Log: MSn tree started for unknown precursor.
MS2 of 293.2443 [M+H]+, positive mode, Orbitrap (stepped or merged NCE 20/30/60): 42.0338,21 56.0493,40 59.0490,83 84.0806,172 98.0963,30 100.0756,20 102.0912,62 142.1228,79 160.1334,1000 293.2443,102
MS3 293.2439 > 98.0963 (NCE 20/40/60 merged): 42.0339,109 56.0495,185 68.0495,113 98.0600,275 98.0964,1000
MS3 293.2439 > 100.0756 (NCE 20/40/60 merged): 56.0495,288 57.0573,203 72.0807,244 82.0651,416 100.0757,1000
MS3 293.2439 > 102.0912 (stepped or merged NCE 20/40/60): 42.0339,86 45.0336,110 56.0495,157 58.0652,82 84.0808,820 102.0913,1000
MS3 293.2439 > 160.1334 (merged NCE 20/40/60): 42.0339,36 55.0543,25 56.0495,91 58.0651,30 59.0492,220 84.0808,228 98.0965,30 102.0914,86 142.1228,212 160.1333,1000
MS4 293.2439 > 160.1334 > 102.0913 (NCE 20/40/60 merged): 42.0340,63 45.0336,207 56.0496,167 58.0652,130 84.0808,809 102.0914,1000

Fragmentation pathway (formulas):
C14H33N2O4+ -(C8H21NO4)-> C6H12N+
C14H33N2O4+ -(C9H23NO3)-> C5H10NO+
C14H33N2O4+ -(C9H21NO3)-> C5H12NO+
C14H33N2O4+ -(C6H15NO2)-> C8H18NO2+ -(C3H6O)-> C5H12NO+
formula: C14H32N2O4
class: Amines
smiles: CC(O)CN(CCN(CC(C)O)CC(C)O)CC(C)O
name: N,N,N',N'-Tetrakis(2-hydroxypropyl)ethylenediamine
